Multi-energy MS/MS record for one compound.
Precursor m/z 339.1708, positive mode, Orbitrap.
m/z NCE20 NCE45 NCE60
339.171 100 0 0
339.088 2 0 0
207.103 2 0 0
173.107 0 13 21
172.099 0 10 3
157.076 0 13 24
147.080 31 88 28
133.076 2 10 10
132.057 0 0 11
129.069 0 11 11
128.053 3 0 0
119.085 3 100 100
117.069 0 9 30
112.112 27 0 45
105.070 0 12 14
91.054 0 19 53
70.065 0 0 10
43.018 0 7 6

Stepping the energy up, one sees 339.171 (C20H23N2O3+) lose its lead to 119.085 (C9H11+).
{"adduct": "[M+H]+", "fragments": "173.107 C11H13N2+, 172.099 C11H12N2+, 157.076 C10H9N2+, 147.080 C10H11O+, 133.076 C8H9N2+, 132.057 C9H8O+, 129.069 C10H9+, 119.085 C9H11+", "formula": "C20H22N2O3", "smiles": "CC(=O)OC(COc1cccc(C)c1)Cn1c(C)nc2ccccc21"}
